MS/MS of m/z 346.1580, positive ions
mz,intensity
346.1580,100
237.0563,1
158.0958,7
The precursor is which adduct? [M+H]+. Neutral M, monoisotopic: 345.1511. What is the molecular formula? C18H23N3O2S. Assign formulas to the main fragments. 158.0958 C11H12N+. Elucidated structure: c1cccc(S(=O)(=O)NCC2CCN(c3ccnc(C)c3)CC2)c1. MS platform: Orbitrap ID-X. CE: NCE 20.
